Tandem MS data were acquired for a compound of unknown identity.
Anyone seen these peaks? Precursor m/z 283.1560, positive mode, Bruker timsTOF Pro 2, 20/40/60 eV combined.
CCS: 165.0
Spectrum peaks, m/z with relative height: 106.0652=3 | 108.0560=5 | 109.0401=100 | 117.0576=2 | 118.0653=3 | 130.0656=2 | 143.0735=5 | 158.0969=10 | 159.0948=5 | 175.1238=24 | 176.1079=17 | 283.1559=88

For [M+H]+ the neutral molecule weighs 283.1560 - 1.0073 = 282.1487.
Considering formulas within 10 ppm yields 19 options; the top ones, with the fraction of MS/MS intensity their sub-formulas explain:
C8H20ClFN8 +1.3 ppm, 88%
C13H19FN4O2 -1.7 ppm, 97%
C16H18N4O +2.3 ppm, 97%
C14H23N2O2P -3.5 ppm, 97%
C13H22N4OS -9.6 ppm, 100%
Tie-break: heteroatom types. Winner C16H18N4O (+2.3 ppm, RDBE 10); runner-up C13H22N4OS needs more element kinds.
Major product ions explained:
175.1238 C11H15N2+, loss of C5H4N2O
109.0401 C5H5N2O+, loss of C11H14N2
Identified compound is 3-(2-methyl-1-phenylpropan-2-yl)-5-(5-methyl-1H-pyrazol-3-yl)-1,2,4-oxadiazole; C16H18N4O; Cc1cc(-c2nc(C(C)(C)Cc3ccccc3)no2)n[nH]1
